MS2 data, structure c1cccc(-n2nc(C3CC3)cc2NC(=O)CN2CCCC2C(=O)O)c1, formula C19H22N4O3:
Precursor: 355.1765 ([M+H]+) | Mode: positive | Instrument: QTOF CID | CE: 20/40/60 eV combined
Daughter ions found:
70.0664 : 5 (C4H8N+) | 100.0766 : 36 (C5H10NO+) | 106.0664 : 6 | 128.0712 : 38 (C6H10NO2+) | 133.0772 : 3 | 200.1189 : 81 (C12H14N3+) | 212.1199 : 3 (C13H14N3+) | 226.0979 : 6 (C13H12N3O+) | 309.1716 : 10 (C18H21N4O+) | 355.1768 : 100 (C19H23N4O3+)
